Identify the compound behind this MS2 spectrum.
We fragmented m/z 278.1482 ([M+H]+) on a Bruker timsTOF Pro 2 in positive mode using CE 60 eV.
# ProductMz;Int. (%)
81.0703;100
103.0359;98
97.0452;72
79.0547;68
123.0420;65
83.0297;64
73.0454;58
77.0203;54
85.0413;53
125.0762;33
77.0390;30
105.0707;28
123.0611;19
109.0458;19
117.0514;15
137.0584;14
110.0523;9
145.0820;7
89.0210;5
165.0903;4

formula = C12H18F3N3O
groups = secondary amine, trifluoromethyl
smiles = Cc1noc(CNC2CCCCC2CC(F)(F)F)n1
